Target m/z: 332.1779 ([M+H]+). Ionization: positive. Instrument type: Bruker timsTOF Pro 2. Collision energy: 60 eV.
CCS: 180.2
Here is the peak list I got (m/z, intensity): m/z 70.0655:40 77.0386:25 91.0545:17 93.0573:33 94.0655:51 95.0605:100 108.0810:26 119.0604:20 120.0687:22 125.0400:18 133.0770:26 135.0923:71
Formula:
C18H22FN3O2
What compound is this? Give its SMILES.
Fc1ccccc1OCCCC(=O)N1CCCC1c1cnn(C)c1
